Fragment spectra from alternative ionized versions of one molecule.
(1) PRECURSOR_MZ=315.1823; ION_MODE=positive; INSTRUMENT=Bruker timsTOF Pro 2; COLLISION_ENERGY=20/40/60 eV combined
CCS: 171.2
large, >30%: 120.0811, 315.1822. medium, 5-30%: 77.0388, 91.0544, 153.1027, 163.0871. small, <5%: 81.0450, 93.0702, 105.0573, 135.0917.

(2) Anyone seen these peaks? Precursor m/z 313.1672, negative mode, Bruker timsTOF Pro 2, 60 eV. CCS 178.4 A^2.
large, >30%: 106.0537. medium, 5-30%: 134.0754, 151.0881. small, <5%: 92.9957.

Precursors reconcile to 314.1750 from 315.1823 as [M+H]+; 314.1745 from 313.1672 as [M-H]-.
Neutral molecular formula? C17H22N4O2. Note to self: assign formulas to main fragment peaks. from the [M+H]+ precursor, 163.0871 C9H11N2O+; 153.1027 C8H13N2O+; 120.0811 C8H10N+; 91.0544 C7H7+; 77.0388 C6H5+. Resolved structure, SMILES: Cc1cc(C)ncc1CNC(=O)C1CCCOC1c1cn[nH]c1.
